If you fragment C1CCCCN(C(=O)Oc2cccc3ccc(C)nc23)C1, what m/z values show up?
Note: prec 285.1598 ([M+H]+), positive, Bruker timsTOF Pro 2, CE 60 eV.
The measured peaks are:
large, 30-100%:
98.0979 [C6H12N+] / 115.0551
medium, 5-30%:
70.0663 [C4H8N+] / 79.0550 [C6H7+] / 81.0705 [C6H9+] / 82.0658 [C5H8N+] / 83.0738 [C5H9N+] / 83.0864 [C6H11+] / 89.0385 / 116.0503 [C8H6N+] / 126.0914 [C7H12NO+] / 142.0651 [C10H8N+]
small, 0-5%:
84.0822 [C5H10N+] / 96.0816 [C6H10N+] / 110.0623 [C6H8NO+] / 140.0497 [C10H6N+]
